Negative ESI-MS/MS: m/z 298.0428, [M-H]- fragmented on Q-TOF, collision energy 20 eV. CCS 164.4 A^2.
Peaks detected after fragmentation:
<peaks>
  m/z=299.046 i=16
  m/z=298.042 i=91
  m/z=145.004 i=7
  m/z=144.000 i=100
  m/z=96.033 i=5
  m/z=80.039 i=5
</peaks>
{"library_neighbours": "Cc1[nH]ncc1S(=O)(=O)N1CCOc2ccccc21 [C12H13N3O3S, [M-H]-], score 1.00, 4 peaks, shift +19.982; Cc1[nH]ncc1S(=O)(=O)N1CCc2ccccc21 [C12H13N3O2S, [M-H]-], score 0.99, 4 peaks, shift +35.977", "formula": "C12H14ClN3O2S", "smiles": "Cc1ccc(N(C)S(=O)(=O)c2cn[nH]c2C)cc1Cl", "name": "N-(3-chloro-4-methylphenyl)-N,5-dimethyl-1H-pyrazole-4-sulfonamide"}
